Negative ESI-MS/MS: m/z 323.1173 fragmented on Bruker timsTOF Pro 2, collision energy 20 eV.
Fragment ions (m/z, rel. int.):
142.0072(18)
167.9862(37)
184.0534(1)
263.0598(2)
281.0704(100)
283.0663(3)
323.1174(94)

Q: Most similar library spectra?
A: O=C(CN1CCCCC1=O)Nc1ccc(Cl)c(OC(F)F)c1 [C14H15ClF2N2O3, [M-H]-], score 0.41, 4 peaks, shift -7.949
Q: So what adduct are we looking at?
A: [M-H]-
Q: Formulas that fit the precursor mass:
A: C9H21ClN8OS (-0.6 ppm), C16H21ClN2O3 (+1.6 ppm), C14H20N4O3S (-3.2 ppm), C9H20N6O5S (+9.2 ppm); 49 CHNOPSFCl formulas within 10 ppm
Q: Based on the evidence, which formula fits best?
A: C16H21ClN2O3
Q: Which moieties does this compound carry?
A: amide; lactam; benzene ring; aryl chloride
Q: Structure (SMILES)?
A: O=C(Nc1cccc(Cl)c1OC(C)C)C1CCCC(=O)N1C
